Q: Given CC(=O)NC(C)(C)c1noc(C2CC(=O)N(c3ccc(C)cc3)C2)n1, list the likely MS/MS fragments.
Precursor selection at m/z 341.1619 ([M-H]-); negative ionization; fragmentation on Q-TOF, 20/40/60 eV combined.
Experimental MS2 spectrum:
108.035 (92, C5H4N2O-), 122.033 (20), 135.024 (47), 166.099 (107, C8H12N3O-), 169.076 (51), 200.072 (999), 212.084 (52, C12H10N3O-), 215.081 (35), 215.086 (39), 242.093 (184, C13H12N3O2-), 341.163 (75, C18H21N4O3-)
CCS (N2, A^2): 194.0
